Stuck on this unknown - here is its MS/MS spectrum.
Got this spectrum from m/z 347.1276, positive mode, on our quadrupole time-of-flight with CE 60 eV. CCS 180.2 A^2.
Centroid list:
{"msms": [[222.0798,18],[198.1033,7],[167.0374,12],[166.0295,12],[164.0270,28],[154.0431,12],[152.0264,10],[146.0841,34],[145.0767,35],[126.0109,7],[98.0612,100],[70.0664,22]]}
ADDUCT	[M+H]+
NEUTRAL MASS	346.1197
PRECURSOR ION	C17H20ClN4O2+
FRAGMENTS	222.0798 C11H13ClN3+; 98.0612 C5H8NO+; 70.0664 C4H8N+
DIAGNOSTIC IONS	70.0664 = pyrrolinium (proline/pyrrolidine immonium)
FORMULA	C17H19ClN4O2
RDBE	10
GROUPS	amide, lactam, benzene ring, pyrazole, aryl chloride
SMILES	c1cc(-n2nc(C)c(C)c2NC(=O)CN2CCCC2=O)ccc1Cl
NAME	N-[1-(4-chlorophenyl)-3,4-dimethyl-1H-pyrazol-5-yl]-2-(2-oxopyrrolidin-1-yl)acetamide
